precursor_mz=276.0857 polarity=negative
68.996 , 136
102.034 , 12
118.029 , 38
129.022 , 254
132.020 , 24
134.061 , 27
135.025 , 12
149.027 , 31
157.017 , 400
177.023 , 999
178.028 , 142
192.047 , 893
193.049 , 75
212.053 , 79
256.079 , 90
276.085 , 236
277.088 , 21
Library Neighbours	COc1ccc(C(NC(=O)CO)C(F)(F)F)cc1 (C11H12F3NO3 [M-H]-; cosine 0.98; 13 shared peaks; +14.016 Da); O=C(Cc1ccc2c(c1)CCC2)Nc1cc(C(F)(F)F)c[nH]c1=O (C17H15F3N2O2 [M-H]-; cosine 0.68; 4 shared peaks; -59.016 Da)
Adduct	[M-H]-
Neutral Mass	277.0926
Formula	C12H14F3NO3
Fragments	256.079 C12H12F2NO3-, 212.053 C10H8F2NO2-, 192.047 C10H7FNO2-, 68.996 CF3-
Smiles	COc1ccc(C(NC(=O)C(C)O)C(F)(F)F)cc1
Name	2-hydroxy-N-[2,2,2-trifluoro-1-(4-methoxyphenyl)ethyl]propanamide
Instrument	Bruker timsTOF Pro 2
Collision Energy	20/40/60 eV combined
Ccs	158.8
